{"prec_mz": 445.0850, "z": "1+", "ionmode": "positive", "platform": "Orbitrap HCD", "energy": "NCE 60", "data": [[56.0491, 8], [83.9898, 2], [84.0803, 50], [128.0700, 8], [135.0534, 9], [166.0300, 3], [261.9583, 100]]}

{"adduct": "[M+H]+", "formula": "C15H21IN6O2", "smiles": "CC(C)(C)OC(=O)N1CCCC(n2nc(I)c3c(N)ncnc32)C1"}
